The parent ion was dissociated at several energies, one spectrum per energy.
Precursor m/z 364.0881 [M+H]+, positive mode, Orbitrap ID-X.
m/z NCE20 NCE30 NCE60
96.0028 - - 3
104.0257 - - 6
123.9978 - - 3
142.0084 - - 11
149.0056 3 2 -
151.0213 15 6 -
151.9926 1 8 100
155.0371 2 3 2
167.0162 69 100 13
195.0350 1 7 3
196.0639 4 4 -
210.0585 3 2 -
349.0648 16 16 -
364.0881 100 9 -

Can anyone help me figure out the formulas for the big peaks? 349.0648 C16H16ClN3O2S+, 167.0162 C8H7O2S+, 151.0213 C8H7OS+. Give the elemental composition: C17H18ClN3O2S. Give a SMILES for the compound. C[S+]([O-])c1cccc(C(=O)N2CCN(c3ccc(Cl)cn3)CC2)c1.
